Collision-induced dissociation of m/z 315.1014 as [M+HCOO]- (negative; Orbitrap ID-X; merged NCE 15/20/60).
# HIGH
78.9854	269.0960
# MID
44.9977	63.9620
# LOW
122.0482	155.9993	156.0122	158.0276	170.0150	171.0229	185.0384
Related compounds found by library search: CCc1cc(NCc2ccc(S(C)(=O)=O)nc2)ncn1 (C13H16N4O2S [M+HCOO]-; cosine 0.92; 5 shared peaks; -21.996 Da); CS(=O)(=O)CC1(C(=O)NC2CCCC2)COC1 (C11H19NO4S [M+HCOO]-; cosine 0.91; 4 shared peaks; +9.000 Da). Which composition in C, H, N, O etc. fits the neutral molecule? C12H18N2O3S. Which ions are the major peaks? 269.0960 C12H17N2O3S-; 78.9854 CH3O2S-; 63.9620 O2S-. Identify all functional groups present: sulfone; alcohol; pyridine. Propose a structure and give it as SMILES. CS(=O)(=O)c1ccc(NCC2(O)CCCC2)nc1.
